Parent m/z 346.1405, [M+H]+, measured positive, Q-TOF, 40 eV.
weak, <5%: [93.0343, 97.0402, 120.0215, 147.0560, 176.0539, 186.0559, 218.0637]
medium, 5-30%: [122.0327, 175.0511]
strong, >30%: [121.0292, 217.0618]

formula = C17H19N3O5
smiles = Cc1nc(COc2ccccc2C(=O)N2CCC(C(=O)O)CC2)no1
